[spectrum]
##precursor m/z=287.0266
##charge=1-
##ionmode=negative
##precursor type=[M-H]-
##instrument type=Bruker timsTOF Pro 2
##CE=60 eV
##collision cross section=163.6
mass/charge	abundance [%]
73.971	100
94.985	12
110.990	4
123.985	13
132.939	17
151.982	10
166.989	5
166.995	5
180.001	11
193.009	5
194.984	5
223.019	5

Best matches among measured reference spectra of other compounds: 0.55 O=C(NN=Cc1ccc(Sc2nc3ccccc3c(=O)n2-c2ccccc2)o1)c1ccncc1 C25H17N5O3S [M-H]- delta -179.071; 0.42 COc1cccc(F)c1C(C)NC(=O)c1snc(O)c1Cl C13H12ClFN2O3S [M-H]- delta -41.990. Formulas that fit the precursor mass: C8H16O7S2 (+0.5 ppm), C11H13ClN2O3S (+1.2 ppm), C10H15Cl2FO4 (+2.5 ppm), C7H3F3N8O2 (+2.7 ppm), C7H6F2N8OS (-5.1 ppm); 59 CHNOPSFCl formulas within 10 ppm. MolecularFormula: C11H13ClN2O3S. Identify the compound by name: 4-chloro-5-{8-oxa-5-azaspiro[3.5]nonane-5-carbonyl}-1,2-thiazol-3-ol. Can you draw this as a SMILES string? O=C(c1snc(O)c1Cl)N1CCOCC12CCC2.
